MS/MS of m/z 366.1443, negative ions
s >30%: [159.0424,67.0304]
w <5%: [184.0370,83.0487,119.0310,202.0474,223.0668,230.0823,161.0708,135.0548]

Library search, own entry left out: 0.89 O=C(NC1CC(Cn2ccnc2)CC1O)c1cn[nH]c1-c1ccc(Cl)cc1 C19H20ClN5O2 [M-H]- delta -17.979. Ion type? [M-H]-. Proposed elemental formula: C18H20F3N3O2. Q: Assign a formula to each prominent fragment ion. 184.0370 C9H5F3N-, 159.0424 C8H6F3-, 83.0487 C5H7O-, 67.0304 C3H3N2-. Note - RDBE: 9. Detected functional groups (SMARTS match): amide, alcohol, benzene ring, imidazole, trifluoromethyl. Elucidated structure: Cc1cc(C(F)(F)F)ccc1C(=O)NC1CC(Cn2ccnc2)CC1O. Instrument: Bruker timsTOF Pro 2. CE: 60 eV. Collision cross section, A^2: 188.3.
